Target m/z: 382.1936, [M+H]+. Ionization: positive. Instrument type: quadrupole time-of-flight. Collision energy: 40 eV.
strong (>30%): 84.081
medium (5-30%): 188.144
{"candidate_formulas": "C13H27N5O8 (+0.9 ppm), C20H29FNO3P (-1.5 ppm), C22H24FN3O2 (+2.8 ppm), C22H27N3OS (-3.0 ppm), C19H25F6N (-7.3 ppm); 61 CHNOPSFCl formulas within 10 ppm", "formula": "C22H24FN3O2", "fragments": "188.144 C13H18N+, 84.081 C5H10N+", "smiles": "Fc1ccc(OCc2noc(CN3CCCC3CCc3ccccc3)n2)cc1"}
